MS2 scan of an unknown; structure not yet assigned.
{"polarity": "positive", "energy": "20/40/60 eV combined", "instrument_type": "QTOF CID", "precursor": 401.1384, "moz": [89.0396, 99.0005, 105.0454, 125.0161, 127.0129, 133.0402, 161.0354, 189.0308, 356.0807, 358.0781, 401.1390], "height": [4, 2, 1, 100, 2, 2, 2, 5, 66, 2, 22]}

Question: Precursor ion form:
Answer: [M+H]+
Question: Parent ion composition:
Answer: C20H22ClN4O3+
Question: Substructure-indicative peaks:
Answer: 125.0161 = chlorobenzyl
Question: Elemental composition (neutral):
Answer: C20H21ClN4O3
Question: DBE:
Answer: 12
Question: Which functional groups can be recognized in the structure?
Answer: amide; tertiary amine; benzene ring; aryl chloride
Question: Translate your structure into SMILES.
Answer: CN(C)CCN(Cc1ccc(Cl)cc1)C(=O)c1ccc2[nH]c(=O)c(=O)[nH]c2c1
